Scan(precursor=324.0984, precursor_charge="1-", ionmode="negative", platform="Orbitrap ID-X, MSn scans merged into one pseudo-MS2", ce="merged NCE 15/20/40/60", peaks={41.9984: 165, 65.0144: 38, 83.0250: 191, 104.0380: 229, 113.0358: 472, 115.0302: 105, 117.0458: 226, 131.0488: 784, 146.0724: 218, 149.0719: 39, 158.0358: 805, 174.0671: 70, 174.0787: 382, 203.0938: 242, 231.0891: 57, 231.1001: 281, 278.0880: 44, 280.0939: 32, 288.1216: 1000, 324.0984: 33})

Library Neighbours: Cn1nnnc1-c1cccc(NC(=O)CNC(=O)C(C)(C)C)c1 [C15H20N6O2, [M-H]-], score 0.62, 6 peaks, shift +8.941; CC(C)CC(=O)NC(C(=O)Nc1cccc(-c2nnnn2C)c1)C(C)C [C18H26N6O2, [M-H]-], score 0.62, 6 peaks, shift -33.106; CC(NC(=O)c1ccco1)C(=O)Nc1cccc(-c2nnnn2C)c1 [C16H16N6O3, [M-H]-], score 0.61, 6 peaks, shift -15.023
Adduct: [M+Cl]-
Formula: C12H15N7O2
Fragments: 288.1216 C12H14N7O2-, 231.1001 C10H11N6O-, 174.0787 C8H8N5-, 149.0719 C8H9N2O-, 117.0458 C7H5N2-, 113.0358 C4H5N2O2-, 83.0250 C3H3N2O-, 41.9984 CNO-
Neutral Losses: ClH (hydrogen chloride) to 288.1216
Diagnostic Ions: 41.9984 = cyanate
Smiles: Cn1nnnc1-c1cccc(NC(=O)CNC(=O)CN)c1
